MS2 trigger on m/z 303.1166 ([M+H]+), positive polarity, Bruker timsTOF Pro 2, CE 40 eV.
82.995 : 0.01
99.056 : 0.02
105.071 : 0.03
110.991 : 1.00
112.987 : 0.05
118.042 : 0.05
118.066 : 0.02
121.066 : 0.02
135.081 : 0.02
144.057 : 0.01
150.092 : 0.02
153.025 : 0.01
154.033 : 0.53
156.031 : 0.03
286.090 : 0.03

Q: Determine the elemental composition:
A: C16H18N2O2S
Q: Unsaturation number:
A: 9
Q: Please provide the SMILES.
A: COc1ccccc1C1CN(C(=O)c2cccs2)CCN1
Q: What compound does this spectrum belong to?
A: 3-(2-methoxyphenyl)-1-(thiophene-2-carbonyl)piperazine
